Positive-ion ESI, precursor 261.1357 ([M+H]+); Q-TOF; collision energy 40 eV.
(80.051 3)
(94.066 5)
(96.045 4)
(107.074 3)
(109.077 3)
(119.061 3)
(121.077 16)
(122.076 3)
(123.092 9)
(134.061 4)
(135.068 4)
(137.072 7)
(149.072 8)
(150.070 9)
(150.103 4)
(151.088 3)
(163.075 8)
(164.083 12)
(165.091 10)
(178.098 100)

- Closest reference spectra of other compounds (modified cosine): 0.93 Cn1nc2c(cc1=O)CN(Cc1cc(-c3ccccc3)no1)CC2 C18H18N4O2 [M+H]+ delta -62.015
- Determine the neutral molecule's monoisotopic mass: 260.1273
- So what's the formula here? C13H16N4O2
- Proposed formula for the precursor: C13H17N4O2+
- What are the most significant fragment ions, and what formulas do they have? 178.098 C9H12N3O+, 164.083 C8H10N3O+, 150.103 C8H12N3+, 149.072 C8H9N2O+, 137.072 C7H9N2O+, 123.092 C7H11N2+, 121.077 C7H9N2+, 96.045 C5H6NO+
- Which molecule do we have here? 2-methyl-6-[(3-methyl-1,2-oxazol-5-yl)methyl]-2H,3H,5H,6H,7H,8H-pyrido[4,3-c]pyridazin-3-one
- Which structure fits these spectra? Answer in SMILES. Cc1cc(CN2CCc3nn(C)c(=O)cc3C2)on1
